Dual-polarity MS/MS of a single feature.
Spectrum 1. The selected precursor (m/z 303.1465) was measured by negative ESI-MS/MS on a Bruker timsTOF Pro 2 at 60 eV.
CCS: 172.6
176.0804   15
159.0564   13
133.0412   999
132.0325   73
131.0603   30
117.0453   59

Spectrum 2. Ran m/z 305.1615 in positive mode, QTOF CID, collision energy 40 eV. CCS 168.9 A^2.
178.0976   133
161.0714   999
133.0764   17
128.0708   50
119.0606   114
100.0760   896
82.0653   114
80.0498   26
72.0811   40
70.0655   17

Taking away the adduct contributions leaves 304.1538 from 303.1465 as [M-H]-; 304.1542 from 305.1615 as [M+H]+.
Which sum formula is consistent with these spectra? C15H20N4O3. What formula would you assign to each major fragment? from the [M+H]+ precursor, 178.0976 C9H12N3O+, 161.0714 C9H9N2O+, 119.0606 C7H7N2+, 100.0760 C5H10NO+, 82.0653 C5H8N+. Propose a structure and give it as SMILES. CC1OCCNC1C(=O)NCCn1c(=O)[nH]c2ccccc21.
